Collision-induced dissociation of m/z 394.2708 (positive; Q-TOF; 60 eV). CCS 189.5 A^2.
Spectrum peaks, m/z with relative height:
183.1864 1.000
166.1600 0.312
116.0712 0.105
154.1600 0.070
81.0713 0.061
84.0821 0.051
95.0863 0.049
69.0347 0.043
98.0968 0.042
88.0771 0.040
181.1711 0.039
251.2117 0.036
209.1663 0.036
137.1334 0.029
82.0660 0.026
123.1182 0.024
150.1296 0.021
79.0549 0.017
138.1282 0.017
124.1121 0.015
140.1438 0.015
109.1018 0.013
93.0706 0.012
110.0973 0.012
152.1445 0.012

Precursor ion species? [M+H]+
Which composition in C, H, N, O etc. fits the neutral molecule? C21H35N3O4
Any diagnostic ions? 84.0821 = tetrahydropyridinium (piperidine type)
IHD? 6
Suggested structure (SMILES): COCC(=O)NC(C)C(=O)N1CCCC(C2CCN(C(=O)C3CC3)CC2)CC1
Can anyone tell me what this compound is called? N-{1-[4-(1-cyclopropanecarbonylpiperidin-4-yl)azepan-1-yl]-1-oxopropan-2-yl}-2-methoxyacetamide
